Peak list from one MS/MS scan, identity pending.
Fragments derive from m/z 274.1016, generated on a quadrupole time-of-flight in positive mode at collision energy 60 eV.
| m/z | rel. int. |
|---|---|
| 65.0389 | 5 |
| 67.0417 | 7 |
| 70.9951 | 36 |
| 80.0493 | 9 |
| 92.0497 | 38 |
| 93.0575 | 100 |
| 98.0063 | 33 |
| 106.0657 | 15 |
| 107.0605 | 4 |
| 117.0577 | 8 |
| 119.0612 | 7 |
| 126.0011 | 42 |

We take [M+H]+, so the intact neutral weighs 274.1016 - 1.0073 = 273.0943 Da.
28 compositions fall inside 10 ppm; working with C14H15N3OS (+2.7 ppm; RDBE 9).
Explained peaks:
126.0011 C5H4NOS+, loss of C9H12N2
98.0063 C4H4NS+, loss of C10H12N2O
93.0575 C6H7N+, loss of C8H9N2OS
92.0497 C6H6N+, loss of C8H10N2OS
80.0493 C5H6N+, loss of C9H10N2OS
The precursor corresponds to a C14H15N3OS species with structure Cc1ncsc1C(=O)N(Cc1cccnc1)C1CC1.
